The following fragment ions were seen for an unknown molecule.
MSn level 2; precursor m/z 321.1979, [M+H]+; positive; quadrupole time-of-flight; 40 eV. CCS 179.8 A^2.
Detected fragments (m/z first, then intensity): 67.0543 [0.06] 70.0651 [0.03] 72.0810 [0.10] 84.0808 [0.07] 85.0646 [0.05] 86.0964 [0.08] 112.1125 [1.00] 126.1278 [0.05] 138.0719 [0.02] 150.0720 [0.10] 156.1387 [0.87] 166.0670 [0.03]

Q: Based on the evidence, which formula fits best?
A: C18H25FN2O2
Q: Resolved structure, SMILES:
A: CC(C)C(NC1CCOCC1)C(=O)N1CCc2ccc(F)cc21
